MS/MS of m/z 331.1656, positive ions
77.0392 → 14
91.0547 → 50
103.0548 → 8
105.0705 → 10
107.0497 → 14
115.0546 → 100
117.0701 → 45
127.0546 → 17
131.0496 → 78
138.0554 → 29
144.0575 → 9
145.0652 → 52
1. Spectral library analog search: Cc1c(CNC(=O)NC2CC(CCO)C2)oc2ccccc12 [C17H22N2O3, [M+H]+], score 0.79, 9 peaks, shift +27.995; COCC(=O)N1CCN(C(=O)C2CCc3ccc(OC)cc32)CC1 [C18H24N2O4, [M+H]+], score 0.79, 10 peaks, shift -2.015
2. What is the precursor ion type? [M+H]+
3. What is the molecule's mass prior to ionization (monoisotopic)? 330.1580
4. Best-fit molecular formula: C18H22N2O4
5. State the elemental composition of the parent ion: C18H23N2O4+
6. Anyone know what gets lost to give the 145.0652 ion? C8H14N2O3
7. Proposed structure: CCCc1cc(C(=O)NC2(COC)COc3ccccc3C2)no1
8. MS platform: Bruker timsTOF Pro 2
9. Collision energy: 60 eV
10. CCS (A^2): 179.9
